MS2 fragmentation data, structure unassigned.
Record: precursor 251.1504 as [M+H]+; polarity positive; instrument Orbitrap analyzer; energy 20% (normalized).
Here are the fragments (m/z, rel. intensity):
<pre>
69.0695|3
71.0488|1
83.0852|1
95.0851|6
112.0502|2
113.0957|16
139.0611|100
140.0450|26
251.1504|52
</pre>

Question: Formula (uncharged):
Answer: C12H18N4O2
Question: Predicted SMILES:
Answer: CCC1(NC(=O)c2nccnc2N)CCOCC1
